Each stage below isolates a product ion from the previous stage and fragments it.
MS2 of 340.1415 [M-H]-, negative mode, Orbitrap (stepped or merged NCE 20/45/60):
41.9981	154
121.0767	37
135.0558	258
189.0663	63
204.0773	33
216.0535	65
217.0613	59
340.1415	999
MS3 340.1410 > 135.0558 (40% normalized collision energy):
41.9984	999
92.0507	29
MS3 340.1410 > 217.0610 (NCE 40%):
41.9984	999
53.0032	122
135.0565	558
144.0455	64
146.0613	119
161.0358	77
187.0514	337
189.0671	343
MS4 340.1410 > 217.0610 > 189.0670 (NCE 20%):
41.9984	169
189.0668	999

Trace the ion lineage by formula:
C17H18N5O3- -(C10H11N3O2)-> C7H7N2O-
C17H18N5O3- -(C6H9N3)-> C11H9N2O3- -(CO)-> C10H9N2O2-
FORMULA: C17H19N5O3
SMILES: CN1C(=O)CC(C(=O)Nc2cccc(C(N)=O)c2)C1c1ccnn1C
